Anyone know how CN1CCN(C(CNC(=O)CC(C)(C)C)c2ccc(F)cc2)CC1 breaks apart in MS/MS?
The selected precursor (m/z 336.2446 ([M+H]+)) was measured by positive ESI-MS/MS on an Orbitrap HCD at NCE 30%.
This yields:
57.0696 <51> <C4H9+> | 71.0850 <47> <C5H11+> | 99.0799 <203> <C6H11O+> | 101.1068 <432> <C5H13N2+> | 138.0709 <1000> <C8H9FN+> | 236.1445 <585> <C14H19FNO+> | 336.2451 <23> <C19H31FN3O+>
